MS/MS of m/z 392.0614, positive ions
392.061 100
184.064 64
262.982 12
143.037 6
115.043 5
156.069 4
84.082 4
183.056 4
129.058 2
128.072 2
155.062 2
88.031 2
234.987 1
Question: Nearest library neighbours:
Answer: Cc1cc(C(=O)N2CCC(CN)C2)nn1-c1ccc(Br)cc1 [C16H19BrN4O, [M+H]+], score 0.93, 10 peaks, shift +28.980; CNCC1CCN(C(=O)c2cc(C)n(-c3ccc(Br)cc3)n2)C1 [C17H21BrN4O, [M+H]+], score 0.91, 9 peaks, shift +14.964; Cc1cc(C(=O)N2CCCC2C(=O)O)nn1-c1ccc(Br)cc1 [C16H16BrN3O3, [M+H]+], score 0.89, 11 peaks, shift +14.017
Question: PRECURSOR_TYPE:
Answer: [M+H]+
Question: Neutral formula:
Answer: C17H18BrN3O3
Question: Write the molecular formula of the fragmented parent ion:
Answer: C17H19BrN3O3+
Question: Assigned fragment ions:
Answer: 262.982 C11H8BrN2O+; 184.064 C11H8N2O+; 183.056 C11H7N2O+; 156.069 C10H8N2+; 84.082 C5H10N+
Question: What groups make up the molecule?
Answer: carboxylic acid; amide; benzene ring; pyrrolidine; pyrazole; aryl bromide
Question: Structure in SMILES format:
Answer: Cc1cc(C(=O)N2CCC(C)(C(=O)O)C2)nn1-c1ccc(Br)cc1
Question: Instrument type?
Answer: Bruker timsTOF Pro 2
Question: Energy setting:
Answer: 20/40/60 eV combined
Question: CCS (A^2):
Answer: 184.5
